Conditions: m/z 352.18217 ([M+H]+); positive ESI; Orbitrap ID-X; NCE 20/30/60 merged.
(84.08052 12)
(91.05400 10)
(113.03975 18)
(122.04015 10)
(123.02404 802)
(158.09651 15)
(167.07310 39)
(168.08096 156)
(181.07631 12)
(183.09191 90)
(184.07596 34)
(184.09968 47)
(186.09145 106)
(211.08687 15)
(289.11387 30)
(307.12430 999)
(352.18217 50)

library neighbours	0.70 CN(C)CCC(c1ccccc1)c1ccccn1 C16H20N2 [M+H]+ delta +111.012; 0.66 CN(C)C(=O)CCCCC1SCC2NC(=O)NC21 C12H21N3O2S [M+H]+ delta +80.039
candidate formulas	C21H22FN3O (+0.6 ppm), C9H25F3N7O2P (-3.0 ppm), C10H25ClF3N7O (-3.5 ppm); 22 CHNOPSFCl formulas within 5 ppm
formula	C21H22FN3O
neutral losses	C2H7N (dimethylamine or ethylamine) to 307.12430
groups	amide; tertiary amine; benzene ring; indole; aryl fluoride
smiles	CN(C)C1CCc2[nH]c3ccc(NC(=O)c4ccc(F)cc4)cc3c2C1
